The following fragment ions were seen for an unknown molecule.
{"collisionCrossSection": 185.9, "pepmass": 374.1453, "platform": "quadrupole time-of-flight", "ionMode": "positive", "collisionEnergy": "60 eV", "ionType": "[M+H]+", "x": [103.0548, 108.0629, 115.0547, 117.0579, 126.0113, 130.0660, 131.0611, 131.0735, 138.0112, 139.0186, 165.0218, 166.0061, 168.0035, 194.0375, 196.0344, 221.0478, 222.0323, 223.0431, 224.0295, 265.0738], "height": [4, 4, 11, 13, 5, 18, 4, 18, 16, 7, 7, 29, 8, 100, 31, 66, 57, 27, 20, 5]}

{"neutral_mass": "373.1369", "precursor_ion": "C17H23ClF2N3O2+", "fragments": "222.0323 C11H9ClNO2+; 221.0478 C11H10ClN2O+; 131.0735 C9H9N+", "formula": "C17H22ClF2N3O2", "rdbe": "7", "groups": "amide, lactam, tertiary amine, benzene ring, aryl chloride", "smiles": "CCN(CCNC(=O)c1cc(N2CCCC2=O)ccc1Cl)CC(F)F"}
